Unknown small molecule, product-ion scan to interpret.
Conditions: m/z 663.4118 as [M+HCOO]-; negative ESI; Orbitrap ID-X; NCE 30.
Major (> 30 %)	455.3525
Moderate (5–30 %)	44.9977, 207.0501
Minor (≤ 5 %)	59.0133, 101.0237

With [M+HCOO]- as the ion type, we get M = 663.4118 - 44.9982 = 618.4136.
The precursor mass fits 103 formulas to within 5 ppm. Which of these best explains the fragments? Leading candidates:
C32H55ClN8O2 -0.1 ppm, 100%
C36H58O8 +0.7 ppm, 100%
C37H62O3S2 -0.7 ppm, 100%
C33H59FO9 -1.2 ppm, 100%
Coverage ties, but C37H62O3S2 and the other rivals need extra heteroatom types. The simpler C36H58O8 is right (+0.7 ppm; RDBE 8).
Candidate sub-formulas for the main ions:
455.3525 C30H47O3-, loss of C7H12O7
207.0501 C7H11O7-, loss of C30H48O3
44.9977 CHO2-, loss of C36H58O8
Likely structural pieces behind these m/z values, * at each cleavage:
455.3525 *OC(=O)C12CCC(C)(C)CC1C1=CCC3C4(C)CCC(O)C(C)(C)C4CCC3(C)C1(C)CC2
207.0501 *C(=O)OC1OC(CO)C(O)C(O)C1O
What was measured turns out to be CC1(C)C(O)CCC2(C)C1CCC1(C)C2CC=C2C3CC(C)(C)CCC3(C(=O)OC3OC(CO)C(O)C(O)C3O)CCC21C, i.e. C36H58O8.
Assign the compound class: Lipids and lipid-like molecules / Prenol lipids
Name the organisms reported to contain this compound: Panax japonicus, Hemsleya macrosperma, Hemsleya graciliflora, among others
